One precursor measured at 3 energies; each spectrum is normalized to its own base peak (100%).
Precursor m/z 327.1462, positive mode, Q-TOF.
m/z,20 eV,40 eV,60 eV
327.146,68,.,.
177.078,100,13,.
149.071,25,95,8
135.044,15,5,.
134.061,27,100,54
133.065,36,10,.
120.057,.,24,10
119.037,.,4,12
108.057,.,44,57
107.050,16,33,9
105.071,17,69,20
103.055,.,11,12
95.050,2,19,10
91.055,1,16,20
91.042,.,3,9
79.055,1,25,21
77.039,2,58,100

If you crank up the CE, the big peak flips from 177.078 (C8H9N4O+) to 77.039 (C6H5+).
ADDUCT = [M+H]+
FRAGMENTS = 177.078 C8H9N4O+, 135.044 C8H7O2+, 133.065 C9H9O+, 107.050 C7H7O+, 105.071 C8H9+, 103.055 C8H7+, 95.050 C6H7O+, 91.055 C7H7+
FORMULA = C17H18N4O3
SMILES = COc1cccc(-c2nnn(CC(O)COc3ccccc3)n2)c1
NAME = 1-[5-(3-methoxyphenyl)-2H-1,2,3,4-tetrazol-2-yl]-3-phenoxypropan-2-ol
